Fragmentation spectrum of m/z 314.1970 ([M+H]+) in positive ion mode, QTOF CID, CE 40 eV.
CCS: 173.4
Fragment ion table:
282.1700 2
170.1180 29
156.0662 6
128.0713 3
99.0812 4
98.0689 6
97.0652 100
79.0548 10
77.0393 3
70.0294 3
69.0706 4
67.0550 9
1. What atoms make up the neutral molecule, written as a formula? C16H27NO5
2. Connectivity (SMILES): COCC1(C(=O)N2CCOC3(CCOCC3)C2)CCOCC1
3. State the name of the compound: 4-[4-(methoxymethyl)oxane-4-carbonyl]-1,9-dioxa-4-azaspiro[5.5]undecane
